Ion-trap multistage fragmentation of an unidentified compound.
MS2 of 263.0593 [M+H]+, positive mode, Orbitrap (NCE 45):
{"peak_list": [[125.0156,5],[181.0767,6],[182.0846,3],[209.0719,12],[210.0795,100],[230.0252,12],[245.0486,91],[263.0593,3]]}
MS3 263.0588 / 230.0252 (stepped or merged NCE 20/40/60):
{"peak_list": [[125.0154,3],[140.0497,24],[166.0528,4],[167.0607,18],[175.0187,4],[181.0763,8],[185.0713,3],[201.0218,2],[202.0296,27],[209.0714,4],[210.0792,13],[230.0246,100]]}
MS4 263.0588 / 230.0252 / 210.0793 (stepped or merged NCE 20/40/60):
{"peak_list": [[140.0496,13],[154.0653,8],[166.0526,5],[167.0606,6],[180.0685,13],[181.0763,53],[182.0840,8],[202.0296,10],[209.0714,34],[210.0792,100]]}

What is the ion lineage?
C13H12ClN2O2+, minus CH5O gives C12H7ClN2O+
Question: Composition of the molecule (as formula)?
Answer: C13H11ClN2O2
Question: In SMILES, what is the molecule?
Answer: Cc1c(Cl)cccc1Nc1ncccc1C(=O)O
Question: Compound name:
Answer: Clonixin
